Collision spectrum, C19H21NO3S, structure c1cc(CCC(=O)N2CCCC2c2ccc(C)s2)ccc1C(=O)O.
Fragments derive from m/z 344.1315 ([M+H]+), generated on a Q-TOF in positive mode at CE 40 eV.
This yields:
**+++ (30-100%)** 151.058 [C9H11S+]
**++ (5-30%)** 105.071 [C8H9+] 111.027 [C6H7S+] 115.055 [C9H7+] 117.071 [C9H9+] 125.043 [C7H9S+] 131.050 [C9H7O+] 136.034 [C8H8S+] 149.043 [C9H9S+] 149.060 [C9H9O2+]
**+ (0-5%)** 91.056 [C7H7+] 123.027 [C7H7S+]
Collision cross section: 183.5
